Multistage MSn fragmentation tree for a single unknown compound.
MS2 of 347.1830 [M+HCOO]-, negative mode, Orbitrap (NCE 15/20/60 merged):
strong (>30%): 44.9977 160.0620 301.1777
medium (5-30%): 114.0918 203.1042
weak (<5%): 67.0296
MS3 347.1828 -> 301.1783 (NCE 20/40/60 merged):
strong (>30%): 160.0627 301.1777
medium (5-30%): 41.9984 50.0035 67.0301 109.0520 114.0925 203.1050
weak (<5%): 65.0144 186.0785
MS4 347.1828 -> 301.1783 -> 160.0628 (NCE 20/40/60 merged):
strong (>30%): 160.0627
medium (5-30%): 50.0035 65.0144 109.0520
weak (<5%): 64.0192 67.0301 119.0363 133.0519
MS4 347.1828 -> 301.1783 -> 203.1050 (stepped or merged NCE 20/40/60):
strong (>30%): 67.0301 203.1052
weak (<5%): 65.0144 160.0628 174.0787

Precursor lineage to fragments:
C16H23N6O3- -(CH2O2)-> C15H21N6O- -(C8H15NO)-> C7H6N5-
C16H23N6O3- -(CH2O2)-> C15H21N6O- -(C6H10O)-> C9H11N6-
Which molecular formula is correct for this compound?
C15H22N6O
Putative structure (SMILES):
CCC(CC)C(=O)NCCNc1ccc(-n2cccn2)nn1
Proper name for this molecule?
2-ethyl-N-(2-{[6-(1H-pyrazol-1-yl)-3-pyridazinyl]amino}ethyl)butanamide
